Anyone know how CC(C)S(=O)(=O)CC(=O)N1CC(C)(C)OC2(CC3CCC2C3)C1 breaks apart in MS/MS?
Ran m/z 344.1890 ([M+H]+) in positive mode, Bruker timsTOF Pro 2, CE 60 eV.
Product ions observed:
• 77.040 <380>
• 79.055 <999>
• 91.055 <381>
• 94.066 <169>
• 107.086 <204>
• 148.113 <177>
• 150.128 <242>
• 178.160 <230>
CCS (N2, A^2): 179.3
